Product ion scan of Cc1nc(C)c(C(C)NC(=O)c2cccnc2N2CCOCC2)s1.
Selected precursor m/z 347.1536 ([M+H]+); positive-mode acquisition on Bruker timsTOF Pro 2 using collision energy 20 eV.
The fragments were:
140.053   1000
142.049   45
191.082   167
208.108   94
234.124   23
347.154   178
Collision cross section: 184.2
